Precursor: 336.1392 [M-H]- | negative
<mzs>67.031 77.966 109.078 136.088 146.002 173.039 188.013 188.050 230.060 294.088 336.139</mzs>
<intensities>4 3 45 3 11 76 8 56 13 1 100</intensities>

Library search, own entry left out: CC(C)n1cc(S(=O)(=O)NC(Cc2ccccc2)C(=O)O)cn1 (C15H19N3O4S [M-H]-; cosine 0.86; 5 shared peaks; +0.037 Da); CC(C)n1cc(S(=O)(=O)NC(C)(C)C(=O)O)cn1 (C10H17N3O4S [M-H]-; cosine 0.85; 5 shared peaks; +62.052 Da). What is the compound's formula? C16H23N3O3S. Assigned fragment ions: 188.050 C6H10N3O2S-, 173.039 C6H9N2O2S-, 109.078 C6H9N2-. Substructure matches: alcohol; sulfonamide; benzene ring; imidazole. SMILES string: CC(c1ccccc1)C(CO)NS(=O)(=O)c1cn(C(C)C)cn1. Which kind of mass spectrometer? Bruker timsTOF Pro 2. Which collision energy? stepped 20/40/60 eV. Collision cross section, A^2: 185.5.
